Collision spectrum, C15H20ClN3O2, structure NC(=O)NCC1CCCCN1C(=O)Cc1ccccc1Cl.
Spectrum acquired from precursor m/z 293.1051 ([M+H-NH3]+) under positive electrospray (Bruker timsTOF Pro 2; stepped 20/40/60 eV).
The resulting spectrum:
89.0389,8 96.0810,6 98.0969,9 99.0000,3 113.1074,2 125.0158,74 141.1029,100 250.1004,3 293.1063,8
